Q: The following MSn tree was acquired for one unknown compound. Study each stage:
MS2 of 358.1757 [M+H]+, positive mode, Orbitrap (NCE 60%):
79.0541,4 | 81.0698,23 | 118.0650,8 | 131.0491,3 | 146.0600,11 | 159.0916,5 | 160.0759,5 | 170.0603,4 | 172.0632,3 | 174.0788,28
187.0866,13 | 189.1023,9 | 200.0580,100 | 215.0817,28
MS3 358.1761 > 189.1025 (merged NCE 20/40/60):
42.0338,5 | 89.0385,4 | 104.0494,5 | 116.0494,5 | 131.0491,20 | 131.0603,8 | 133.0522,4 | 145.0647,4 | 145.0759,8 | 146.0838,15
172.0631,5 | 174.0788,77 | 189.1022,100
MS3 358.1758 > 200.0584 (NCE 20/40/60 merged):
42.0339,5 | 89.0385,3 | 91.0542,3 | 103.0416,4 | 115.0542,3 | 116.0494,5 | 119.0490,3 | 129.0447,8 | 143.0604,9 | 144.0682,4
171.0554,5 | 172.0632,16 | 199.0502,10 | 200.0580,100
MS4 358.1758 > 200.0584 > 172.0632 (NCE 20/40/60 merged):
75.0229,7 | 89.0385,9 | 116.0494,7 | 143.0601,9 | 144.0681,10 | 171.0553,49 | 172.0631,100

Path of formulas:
C19H24N3O4+ -(C8H11NO3)-> C11H13N2O+
C19H24N3O4+ -(C8H16NO2)-> C11H8N2O2+ -(CO)-> C10H8N2O+
FORMULA: C19H23N3O4
SMILES: COc1ccccc1-c1nn(C)cc1C(=O)NC1CCC(C(=O)O)CC1
